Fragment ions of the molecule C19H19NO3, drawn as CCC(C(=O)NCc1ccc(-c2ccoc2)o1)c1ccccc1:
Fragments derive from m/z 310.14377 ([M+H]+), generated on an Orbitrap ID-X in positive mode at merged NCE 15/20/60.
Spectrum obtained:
'65.03825' '3'
'81.03319' '5'
'91.05384' '30'
'95.01243' '6'
'119.04878' '6'
'147.04380' '100'
